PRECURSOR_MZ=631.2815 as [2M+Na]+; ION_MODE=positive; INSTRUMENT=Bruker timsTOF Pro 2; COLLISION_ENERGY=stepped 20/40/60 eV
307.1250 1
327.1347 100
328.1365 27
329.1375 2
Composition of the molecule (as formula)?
C14H17FN6O
Unsaturation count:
9
